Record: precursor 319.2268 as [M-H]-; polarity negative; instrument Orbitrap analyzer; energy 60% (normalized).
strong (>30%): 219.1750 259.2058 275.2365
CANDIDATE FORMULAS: C15H33ClN4O (-0.7 ppm), C20H32O3 (-3.3 ppm), C18H31F3O (+4.3 ppm); 6 CHNOPSFCl formulas within 5 ppm
FORMULA: C20H32O3
FRAGMENTS: 275.2365 C19H31O-, 259.2058 C18H27O-, 219.1750 C15H23O-
CLASS: Prenol lipids / Diterpenoids
GROUPS: carboxylic acid; ketone
SMILES: CC1=C(CCC(C)CC(=O)O)C2(C)CCCC(C)(C)C2CC1=O
